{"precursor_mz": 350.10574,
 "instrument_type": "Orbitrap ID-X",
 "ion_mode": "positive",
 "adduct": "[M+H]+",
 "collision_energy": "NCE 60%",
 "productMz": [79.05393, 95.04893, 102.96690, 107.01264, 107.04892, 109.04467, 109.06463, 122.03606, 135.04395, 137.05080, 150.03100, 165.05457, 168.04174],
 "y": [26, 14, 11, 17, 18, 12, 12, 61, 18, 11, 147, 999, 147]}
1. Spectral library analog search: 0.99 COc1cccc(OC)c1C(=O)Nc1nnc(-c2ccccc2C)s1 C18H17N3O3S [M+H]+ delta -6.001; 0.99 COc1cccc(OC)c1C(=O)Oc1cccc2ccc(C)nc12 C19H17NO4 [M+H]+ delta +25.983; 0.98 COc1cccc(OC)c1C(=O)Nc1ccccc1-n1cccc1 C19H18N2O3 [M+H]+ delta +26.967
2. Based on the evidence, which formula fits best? C17H19NO5S
3. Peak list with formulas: 165.05457 C9H9O3+; 150.03100 C8H6O3+; 122.03606 C7H6O2+
4. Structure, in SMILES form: CCOC(=O)c1sc(NC(=O)c2c(OC)cccc2OC)cc1C
